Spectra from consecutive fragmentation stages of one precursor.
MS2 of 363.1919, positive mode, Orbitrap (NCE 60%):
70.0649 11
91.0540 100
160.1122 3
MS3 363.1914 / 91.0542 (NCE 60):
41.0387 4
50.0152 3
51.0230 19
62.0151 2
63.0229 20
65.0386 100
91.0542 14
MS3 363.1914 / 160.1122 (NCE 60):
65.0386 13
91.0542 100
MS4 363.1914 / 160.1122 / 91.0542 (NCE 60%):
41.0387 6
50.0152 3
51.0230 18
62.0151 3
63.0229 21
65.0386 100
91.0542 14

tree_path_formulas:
C19H27N2O5+, minus C12H20N2O5 gives C7H7+
C19H27N2O5+, minus C8H13NO5 gives C11H14N+, minus C4H7N gives C7H7+
- What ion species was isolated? [M+H]+
- Anyone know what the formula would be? C19H26N2O5
- In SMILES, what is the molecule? CC(C)CC(NC(=O)C1CCCN1C(=O)OCc1ccccc1)C(=O)O
- Which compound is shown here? Prolylleucine
